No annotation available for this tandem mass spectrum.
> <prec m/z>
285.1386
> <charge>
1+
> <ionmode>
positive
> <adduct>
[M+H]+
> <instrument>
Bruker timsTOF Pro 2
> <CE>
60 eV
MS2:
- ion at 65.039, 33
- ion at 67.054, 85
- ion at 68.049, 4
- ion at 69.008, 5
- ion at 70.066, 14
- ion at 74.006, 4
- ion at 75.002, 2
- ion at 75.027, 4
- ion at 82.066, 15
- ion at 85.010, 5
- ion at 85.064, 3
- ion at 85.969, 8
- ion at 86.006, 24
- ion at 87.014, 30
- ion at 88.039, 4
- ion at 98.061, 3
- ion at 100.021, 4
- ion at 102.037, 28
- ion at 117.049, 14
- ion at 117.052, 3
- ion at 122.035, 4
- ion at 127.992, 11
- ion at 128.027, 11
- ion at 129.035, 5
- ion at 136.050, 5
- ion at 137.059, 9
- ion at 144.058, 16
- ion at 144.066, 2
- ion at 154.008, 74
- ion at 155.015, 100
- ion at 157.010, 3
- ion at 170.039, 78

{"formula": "C12H20N4O2S", "smiles": "CC(C)c1nsc(NC(=O)N(C)CC2CC(O)C2)n1"}
